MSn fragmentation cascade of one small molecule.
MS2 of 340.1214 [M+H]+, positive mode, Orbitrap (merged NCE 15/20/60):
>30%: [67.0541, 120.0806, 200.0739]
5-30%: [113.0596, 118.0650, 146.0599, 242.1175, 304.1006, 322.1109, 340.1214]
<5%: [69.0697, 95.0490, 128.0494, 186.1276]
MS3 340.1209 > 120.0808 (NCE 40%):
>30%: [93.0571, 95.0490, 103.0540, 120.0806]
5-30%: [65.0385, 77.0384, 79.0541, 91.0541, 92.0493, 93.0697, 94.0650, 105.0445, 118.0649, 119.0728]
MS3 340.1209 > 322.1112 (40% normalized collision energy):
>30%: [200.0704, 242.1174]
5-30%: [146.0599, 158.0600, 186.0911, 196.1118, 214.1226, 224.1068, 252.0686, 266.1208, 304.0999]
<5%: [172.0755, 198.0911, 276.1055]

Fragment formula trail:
C16H22NO5S+ -(C8H12O5S)-> C8H10N+
C16H22NO5S+ -(H2O)-> C16H20NO4S+
formula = C16H21NO5S
smiles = CS(=O)(=O)CCc1ccc(NC(=O)C2(C(=O)O)CCCC2)cc1
